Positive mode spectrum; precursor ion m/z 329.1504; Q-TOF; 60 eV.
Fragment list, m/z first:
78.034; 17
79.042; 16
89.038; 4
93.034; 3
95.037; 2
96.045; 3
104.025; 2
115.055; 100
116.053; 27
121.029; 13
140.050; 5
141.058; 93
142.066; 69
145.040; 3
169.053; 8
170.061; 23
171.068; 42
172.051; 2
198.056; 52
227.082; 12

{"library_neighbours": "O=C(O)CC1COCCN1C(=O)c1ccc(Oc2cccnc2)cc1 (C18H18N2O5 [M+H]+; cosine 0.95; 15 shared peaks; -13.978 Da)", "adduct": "[M+H]+", "formula": "C18H20N2O4", "fragments": "198.056 C12H8NO2+, 142.066 C10H8N+, 141.058 C10H7N+", "smiles": "COCC1CN(C(=O)c2ccc(Oc3cccnc3)cc2)CCO1", "name": "2-(methoxymethyl)-4-[4-(pyridin-3-yloxy)benzoyl]morpholine"}
